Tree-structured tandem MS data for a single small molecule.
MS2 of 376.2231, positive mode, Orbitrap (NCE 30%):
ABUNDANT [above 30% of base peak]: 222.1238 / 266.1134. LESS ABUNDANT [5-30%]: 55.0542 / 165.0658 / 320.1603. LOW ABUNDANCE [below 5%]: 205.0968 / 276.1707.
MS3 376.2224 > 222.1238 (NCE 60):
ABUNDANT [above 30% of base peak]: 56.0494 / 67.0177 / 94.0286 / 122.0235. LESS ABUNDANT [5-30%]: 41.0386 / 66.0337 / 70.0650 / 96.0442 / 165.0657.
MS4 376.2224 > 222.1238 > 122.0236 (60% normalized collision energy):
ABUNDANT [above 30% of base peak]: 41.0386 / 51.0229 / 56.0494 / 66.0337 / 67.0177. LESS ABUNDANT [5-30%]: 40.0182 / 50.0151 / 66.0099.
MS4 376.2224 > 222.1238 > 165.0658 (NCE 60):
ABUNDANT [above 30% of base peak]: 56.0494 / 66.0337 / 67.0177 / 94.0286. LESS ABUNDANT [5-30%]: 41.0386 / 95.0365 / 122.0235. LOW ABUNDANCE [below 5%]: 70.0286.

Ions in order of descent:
C20H30N3O4+ -(C9H14O2)-> C11H16N3O2+ -(C5H12N2)-> C6H4NO2+
C20H30N3O4+ -(C9H14O2)-> C11H16N3O2+ -(C3H7N)-> C8H9N2O2+
{"adduct": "[M+H]+", "formula": "C20H29N3O4", "smiles": "CC1CN(C(=O)OC(C)(C)C)CCN1C(=O)c1ccnc(OCC2CC2)c1"}
